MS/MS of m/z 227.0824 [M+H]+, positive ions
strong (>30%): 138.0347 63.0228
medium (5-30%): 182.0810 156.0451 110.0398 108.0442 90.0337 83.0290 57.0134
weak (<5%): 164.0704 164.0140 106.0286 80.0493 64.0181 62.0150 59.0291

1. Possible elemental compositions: C10H11FN2O3 (-1.1 ppm), C13H10N2O2 (+4.0 ppm), C12H15ClO2 (-4.1 ppm); 8 CHNOPSFCl formulas within 5 ppm
2. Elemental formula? C10H11FN2O3
3. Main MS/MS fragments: 138.0347 C7H5FNO+, 110.0398 C6H5FN+, 90.0337 C6H4N+
4. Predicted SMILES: CCNC(=O)Nc1cccc(F)c1C(=O)O
5. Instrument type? Orbitrap ID-X, MSn scans merged into one pseudo-MS2
6. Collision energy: merged NCE 20/30/40/60
